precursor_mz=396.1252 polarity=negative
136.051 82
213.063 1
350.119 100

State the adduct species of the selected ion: [M+HCOO]-
Formula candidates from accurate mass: C16H19ClFN5O (+2.2 ppm), C19H18ClN5 (+5.5 ppm), C13H19F2N3O6 (+8.0 ppm); 74 CHNOPSFCl formulas within 10 ppm
What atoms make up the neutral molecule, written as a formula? C16H19ClFN5O
Proposed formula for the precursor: C17H20ClFN5O3-
Note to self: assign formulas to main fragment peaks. 350.119 C16H18ClFN5O-; 136.051 C6H6N3O-
Resolved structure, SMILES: c1(F)ccc(N2CCN(C(=O)NCc3cc(C)[nH]n3)CC2)c(Cl)c1
Instrument: Bruker timsTOF Pro 2
CE: 20 eV
CCS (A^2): 190.4
